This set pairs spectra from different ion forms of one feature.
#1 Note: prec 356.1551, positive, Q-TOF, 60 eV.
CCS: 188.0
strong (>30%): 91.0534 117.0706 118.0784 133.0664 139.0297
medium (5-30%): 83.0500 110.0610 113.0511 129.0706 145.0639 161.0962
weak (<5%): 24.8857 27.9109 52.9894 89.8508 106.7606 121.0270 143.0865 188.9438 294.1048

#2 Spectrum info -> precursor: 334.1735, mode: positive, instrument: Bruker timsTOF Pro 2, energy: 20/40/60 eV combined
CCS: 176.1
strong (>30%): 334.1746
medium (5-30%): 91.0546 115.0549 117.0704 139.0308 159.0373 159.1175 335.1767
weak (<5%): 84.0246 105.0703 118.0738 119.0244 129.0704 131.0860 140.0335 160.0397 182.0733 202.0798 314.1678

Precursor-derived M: 333.1659 from 356.1551 as [M+Na]+, 333.1662 from 334.1735 as [M+H]+.
{"formula": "C18H21F2N3O", "fragments": "from the [M+Na]+ precursor, 139.0297 C6H4FN2O+, 113.0511 C5H6FN2+, 110.0610 C6H8NO+, 91.0534 C7H7+, 83.0500 C5H7O+", "smiles": "CC1CC(c2ccccc2)C(C)N1C(=O)c1ccnn1CC(F)F", "name": "1-(2,2-difluoroethyl)-5-(2,5-dimethyl-3-phenylpyrrolidine-1-carbonyl)-1H-pyrazole"}
